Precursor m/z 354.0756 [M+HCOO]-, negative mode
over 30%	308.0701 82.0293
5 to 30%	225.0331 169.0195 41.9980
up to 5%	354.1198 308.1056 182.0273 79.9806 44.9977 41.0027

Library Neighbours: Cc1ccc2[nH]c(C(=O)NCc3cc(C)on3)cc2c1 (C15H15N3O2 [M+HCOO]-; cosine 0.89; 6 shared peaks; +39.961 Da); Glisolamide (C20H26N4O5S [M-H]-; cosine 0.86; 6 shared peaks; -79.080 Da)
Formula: C13H15N3O4S
Precursor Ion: C14H16N3O6S-
Fragments: 308.0701 C13H14N3O4S-; 225.0331 C9H9N2O3S-; 169.0195 C7H7NO2S-; 82.0293 C4H4NO-; 41.9980 CNO-
Instrument: Orbitrap ID-X
Collision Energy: stepped or merged NCE 15/20/30/60
